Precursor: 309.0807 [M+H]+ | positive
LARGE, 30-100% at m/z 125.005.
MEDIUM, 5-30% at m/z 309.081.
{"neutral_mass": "308.0732", "formula": "C16H12N4OS", "name": "5-(5-METHYLTHIOPHEN-2-YL)-3-[3-(1H-PYRAZOL-5-YL)PHENYL]-1,2,4-OXADIAZOLE", "smiles": "Cc1ccc(-c2nc(-c3cccc(-c4ccn[nH]4)c3)no2)s1", "instrument": "Orbitrap ID-X", "collision_energy": "NCE 20%"}
